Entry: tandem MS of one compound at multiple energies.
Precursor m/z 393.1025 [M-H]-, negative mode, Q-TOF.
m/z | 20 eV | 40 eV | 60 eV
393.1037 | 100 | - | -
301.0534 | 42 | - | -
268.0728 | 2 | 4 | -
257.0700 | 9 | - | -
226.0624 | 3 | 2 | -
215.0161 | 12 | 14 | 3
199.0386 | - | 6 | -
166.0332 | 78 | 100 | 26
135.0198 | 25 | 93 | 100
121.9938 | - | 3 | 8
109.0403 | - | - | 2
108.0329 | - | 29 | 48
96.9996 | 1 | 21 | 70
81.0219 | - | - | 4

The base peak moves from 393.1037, C20H17N4O3S-, at the lowest energy to 135.0198, C6H3N2O2-, at the highest.
Question: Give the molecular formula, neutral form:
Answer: C20H18N4O3S
Question: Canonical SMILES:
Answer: s1c(NC(=O)C2CC2)ccc1C(=O)Nc1ncccc1OCc1ccncc1
Question: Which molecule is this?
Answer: 5-cyclopropaneamido-N-{3-[(pyridin-4-yl)methoxy]pyridin-2-yl}thiophene-2-carboxamide
